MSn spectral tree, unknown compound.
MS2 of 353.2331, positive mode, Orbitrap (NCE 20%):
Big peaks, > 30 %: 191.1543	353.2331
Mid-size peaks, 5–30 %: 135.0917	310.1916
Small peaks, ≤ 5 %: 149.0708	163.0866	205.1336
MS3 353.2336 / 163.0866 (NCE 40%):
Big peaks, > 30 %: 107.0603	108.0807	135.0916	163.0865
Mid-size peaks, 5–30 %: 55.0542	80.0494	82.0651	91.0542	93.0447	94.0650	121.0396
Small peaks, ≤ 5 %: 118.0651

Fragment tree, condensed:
C21H29N4O+, minus C12H18N2 gives C9H11N2O+
Precursor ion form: [M+H]+
Formula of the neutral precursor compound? C21H28N4O
Annotation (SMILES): O=C(Cc1cnn2c1CCCC2)N1CCN(CCc2ccccc2)CC1
